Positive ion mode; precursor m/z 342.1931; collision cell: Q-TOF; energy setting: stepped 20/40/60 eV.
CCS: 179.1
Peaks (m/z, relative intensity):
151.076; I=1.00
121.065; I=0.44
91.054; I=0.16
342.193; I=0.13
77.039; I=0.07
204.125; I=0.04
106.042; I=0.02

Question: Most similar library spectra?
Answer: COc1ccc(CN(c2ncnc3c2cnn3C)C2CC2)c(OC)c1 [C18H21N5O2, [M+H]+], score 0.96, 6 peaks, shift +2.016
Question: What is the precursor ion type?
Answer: [M+H]+
Question: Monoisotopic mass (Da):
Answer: 341.1852
Question: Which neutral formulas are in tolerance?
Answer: C12H29Cl2N7 (-1.0 ppm), C18H23N5O2 (+1.9 ppm), C13H24ClN9 (+4.4 ppm), C18H28FNO2S (+9.8 ppm); 33 CHNOPSFCl formulas within 10 ppm
Question: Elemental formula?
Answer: C18H23N5O2
Question: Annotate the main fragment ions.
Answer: 151.076 C9H11O2+, 121.065 C8H9O+, 91.054 C7H7+
Question: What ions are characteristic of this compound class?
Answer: 121.065 = methoxybenzyl; 91.054 = benzyl/tropylium; 77.039 = phenyl
Question: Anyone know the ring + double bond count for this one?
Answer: 10
Question: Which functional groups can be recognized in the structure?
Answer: methoxy; benzene ring; pyrazole; pyrimidine
Question: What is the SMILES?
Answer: CCN(Cc1ccc(OC)cc1OC)c1nc(C)nc2c1cnn2C
Question: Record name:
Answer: N-[(2,4-dimethoxyphenyl)methyl]-N-ethyl-1,6-dimethyl-1H-pyrazolo[3,4-d]pyrimidin-4-amine
